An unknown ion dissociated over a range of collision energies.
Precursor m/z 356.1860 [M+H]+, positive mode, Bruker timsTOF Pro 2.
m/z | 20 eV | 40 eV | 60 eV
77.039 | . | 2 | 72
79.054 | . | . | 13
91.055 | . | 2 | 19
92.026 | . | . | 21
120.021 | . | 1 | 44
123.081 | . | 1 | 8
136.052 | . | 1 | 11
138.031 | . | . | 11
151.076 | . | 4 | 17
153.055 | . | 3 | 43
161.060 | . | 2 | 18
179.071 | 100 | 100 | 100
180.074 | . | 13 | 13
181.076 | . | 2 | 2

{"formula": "C21H25NO4", "name": "[(8-methoxy-2,3-dihydro-1,4-benzodioxin-6-yl)methyl]({[(2S,3R)-2-phenyloxolan-3-yl]methyl})amine", "smiles": "COc1cc(CNCC2CCOC2c2ccccc2)cc2c1OCCO2"}
